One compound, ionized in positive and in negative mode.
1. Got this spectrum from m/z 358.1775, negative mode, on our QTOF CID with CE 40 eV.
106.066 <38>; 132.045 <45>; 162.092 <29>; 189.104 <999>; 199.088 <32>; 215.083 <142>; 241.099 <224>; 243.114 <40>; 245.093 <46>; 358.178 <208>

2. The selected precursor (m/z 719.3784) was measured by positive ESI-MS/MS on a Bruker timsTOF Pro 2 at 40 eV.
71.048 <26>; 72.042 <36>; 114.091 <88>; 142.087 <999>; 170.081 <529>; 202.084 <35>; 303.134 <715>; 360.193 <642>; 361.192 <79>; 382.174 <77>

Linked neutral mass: 359.1848 from 358.1775 as [M-H]-, 359.1856 from 719.3784 as [2M+H]+
formula	C19H25N3O4
fragments	from the [M-H]- precursor, 245.093 C13H13N2O3-, 241.099 C14H13N2O2-, 215.083 C12H11N2O2-, 189.104 C11H13N2O-, 132.045 C8H6NO-
smiles	Cc1ccc(C(=O)NC2CC2)cc1NC(=O)C1CCC(C(=O)N(C)C)O1
